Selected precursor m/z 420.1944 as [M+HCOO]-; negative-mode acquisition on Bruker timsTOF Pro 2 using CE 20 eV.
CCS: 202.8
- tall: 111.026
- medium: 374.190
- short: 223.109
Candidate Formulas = C20H26FN3O3 (+1.0 ppm), C12H31ClFN7OS (-5.7 ppm), C12H27F2N5O6 (+8.7 ppm), C18H34NO3PS (-9.3 ppm); 61 CHNOPSFCl formulas within 10 ppm
Formula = C20H26FN3O3
Smiles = CC(CNC(=O)C1CCOC1c1ccnn1C(C)C)Oc1ccccc1F
Name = (2S,3S)-N-[2-(2-fluorophenoxy)propyl]-2-[1-(propan-2-yl)-1H-pyrazol-5-yl]oxolane-3-carboxamide
